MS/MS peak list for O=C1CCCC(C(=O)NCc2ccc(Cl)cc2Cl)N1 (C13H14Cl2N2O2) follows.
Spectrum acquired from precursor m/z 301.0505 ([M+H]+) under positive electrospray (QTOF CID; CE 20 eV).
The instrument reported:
strong (>30%): 98.060 [C5H8NO+] 158.977 [C7H5Cl2+] 301.050 [C13H15Cl2N2O2+]
medium (5-30%): 176.004 [C7H8Cl2N+]
weak (<5%): 70.065 [C4H8N+]
